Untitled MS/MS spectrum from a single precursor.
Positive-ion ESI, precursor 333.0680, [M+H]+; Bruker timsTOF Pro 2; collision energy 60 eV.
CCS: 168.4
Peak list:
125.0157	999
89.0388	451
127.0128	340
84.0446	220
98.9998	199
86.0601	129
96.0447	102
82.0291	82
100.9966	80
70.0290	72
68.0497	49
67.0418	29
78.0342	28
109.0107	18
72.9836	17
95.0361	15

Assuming [M+H]+, what neutral mass results? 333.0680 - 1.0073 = 332.0607 Da.
formula_candidates=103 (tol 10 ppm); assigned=C13H17ClN2O4S; error=+2.9 ppm; rdbe=6
Consistent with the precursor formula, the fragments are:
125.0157 C7H6Cl+, loss of C6H12N2O4S; chlorobenzyl
96.0447 C5H6NO+, loss of C8H12ClNO3S
89.0388 C7H5+, loss of C6H13ClN2O4S
86.0601 C4H8NO+, loss of C9H10ClNO3S
84.0446 C4H6NO+, loss of C9H12ClNO3S
Explained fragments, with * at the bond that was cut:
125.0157 *c1cccc(Cl)c1C
89.0388 *c1cccc(*)c1C
Result: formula C13H17ClN2O4S, SMILES CNC(=O)C1CN(S(=O)(=O)c2cccc(Cl)c2C)CCO1
